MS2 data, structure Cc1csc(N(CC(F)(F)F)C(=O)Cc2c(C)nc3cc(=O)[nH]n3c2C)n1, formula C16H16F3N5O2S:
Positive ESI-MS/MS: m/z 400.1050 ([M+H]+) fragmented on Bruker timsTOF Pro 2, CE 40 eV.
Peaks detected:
176.082 : 23, 187.051 : 2, 197.036 : 9, 204.077 : 100
CCS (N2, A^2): 189.1
